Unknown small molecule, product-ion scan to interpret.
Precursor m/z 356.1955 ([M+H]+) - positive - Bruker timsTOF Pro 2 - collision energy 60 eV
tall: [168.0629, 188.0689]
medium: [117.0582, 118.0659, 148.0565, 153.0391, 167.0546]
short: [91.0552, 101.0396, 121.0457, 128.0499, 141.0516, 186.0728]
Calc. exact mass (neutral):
355.1871
Formula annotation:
C18H24F3N3O
Rings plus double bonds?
7
Propose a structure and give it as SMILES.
CC(C)(C(=O)N1CCC2CNCC2CC1)c1cccc(C(F)(F)F)n1
